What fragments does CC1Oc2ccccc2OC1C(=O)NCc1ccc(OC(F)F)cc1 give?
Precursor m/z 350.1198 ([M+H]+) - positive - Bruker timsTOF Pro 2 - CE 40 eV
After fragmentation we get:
peak_mz | rel. int.
:--- | :---
157.047 | 769
149.060 | 117
107.050 | 1000
Ion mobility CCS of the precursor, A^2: 180.2
